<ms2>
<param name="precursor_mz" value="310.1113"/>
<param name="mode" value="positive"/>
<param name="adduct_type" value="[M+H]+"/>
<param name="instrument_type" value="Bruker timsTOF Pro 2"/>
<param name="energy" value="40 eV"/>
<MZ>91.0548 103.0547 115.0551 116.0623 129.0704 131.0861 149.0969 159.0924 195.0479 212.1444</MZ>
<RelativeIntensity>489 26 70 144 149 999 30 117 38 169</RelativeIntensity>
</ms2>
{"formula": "C15H19NO4S", "name": "1-(5,6,7,8-tetrahydronaphthalene-2-sulfonyl)pyrrolidine-3-carboxylic acid", "smiles": "O=C(O)C1CCN(S(=O)(=O)c2ccc3c(c2)CCCC3)C1"}
